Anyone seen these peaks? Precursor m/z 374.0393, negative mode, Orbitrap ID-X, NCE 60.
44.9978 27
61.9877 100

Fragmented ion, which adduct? [M+Cl]-
Neutral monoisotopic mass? 339.0696
Based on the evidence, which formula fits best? C16H18ClNO3S
Substructure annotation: amide, alcohol, benzene ring, thiophene, aryl chloride
Best-matching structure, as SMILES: Cc1ccc(C(CNC(=O)c2ccc(Cl)s2)OCCO)cc1
